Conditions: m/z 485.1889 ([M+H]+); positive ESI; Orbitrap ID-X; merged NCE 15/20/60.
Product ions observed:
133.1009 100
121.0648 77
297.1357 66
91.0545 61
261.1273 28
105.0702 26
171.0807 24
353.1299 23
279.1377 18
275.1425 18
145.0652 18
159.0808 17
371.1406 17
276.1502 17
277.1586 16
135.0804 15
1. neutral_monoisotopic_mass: 484.1828
2. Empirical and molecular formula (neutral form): C25H31ClF2O5
3. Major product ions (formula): 371.1406 C22H24ClO3+; 133.1009 C10H13+; 121.0648 C8H9O+; 105.0702 C8H9+; 91.0545 C7H7+
4. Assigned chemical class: Steroids and steroid derivatives / Pregnane steroids
5. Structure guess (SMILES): CCC(=O)OC1(C(=O)CCl)C(C)CC2C3CC(F)C4=CC(=O)C=CC4(C)C3(F)C(O)CC21C
6. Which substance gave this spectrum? Halobetasol propionate
